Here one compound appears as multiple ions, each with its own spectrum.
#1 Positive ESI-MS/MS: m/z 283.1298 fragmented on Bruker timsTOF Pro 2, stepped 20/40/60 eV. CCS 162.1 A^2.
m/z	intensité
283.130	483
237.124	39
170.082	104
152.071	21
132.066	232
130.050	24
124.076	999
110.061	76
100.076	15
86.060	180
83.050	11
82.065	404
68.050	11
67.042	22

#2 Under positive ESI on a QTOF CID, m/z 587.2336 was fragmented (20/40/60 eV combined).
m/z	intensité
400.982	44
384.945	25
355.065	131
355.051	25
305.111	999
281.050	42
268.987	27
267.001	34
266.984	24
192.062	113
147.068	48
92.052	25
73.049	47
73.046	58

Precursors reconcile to 282.1225 from 283.1298 as [M+H]+; 282.1222 from 587.2336 as [2M+Na]+.
Empirical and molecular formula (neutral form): C13H18N2O5. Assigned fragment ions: from the [2M+Na]+ precursor, 305.111 C13H18N2NaO5+. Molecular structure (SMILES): Cc1noc(C)c1C(C)C(=O)N1CCOCC1C(=O)O.
